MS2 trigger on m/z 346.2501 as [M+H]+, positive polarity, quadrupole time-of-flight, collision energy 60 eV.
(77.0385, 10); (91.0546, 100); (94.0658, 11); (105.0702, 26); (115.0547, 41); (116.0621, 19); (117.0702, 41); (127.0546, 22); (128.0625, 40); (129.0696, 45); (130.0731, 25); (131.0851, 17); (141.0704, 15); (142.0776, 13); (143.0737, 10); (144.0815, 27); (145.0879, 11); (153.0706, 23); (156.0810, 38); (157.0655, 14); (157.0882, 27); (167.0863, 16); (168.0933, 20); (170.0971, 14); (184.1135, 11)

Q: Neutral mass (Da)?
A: 345.2416
Q: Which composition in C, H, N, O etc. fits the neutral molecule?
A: C20H31N3O2
Q: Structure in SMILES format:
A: C(C)(C)(O)CN(C(=O)c1ccc(CN2CCN(C)CC2)cc1)C1CC1
